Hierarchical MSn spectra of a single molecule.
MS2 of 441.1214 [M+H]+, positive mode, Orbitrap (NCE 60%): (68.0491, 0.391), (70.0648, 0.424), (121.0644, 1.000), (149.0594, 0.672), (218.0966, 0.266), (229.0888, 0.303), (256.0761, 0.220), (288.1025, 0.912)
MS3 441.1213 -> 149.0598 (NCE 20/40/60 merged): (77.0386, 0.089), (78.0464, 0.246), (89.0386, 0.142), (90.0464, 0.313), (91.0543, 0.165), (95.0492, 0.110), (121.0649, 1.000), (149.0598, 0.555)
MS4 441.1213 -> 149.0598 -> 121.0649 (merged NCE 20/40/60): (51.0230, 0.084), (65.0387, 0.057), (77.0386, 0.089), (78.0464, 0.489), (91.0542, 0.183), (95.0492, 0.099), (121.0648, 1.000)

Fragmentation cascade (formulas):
C23H22ClN2O5+ -(C14H13ClN2O3)-> C9H9O2+ -(CO)-> C8H9O+
- Empirical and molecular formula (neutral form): C23H21ClN2O5
- Class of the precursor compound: Alkaloids and derivatives / Harmala alkaloids
- Proper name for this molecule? RSL3
- Which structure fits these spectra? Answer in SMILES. [nH]1c2c(c3ccccc13)CC(C(=O)OC)N(C(=O)CCl)C2c1ccc(C(=O)OC)cc1
